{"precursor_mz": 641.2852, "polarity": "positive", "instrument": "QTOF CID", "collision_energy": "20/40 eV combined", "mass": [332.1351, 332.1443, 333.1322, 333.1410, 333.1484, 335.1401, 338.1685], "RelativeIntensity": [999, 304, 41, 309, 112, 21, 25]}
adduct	[2M+Na]+
formula	C18H19N3O2
precursor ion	C36H38N6NaO4+
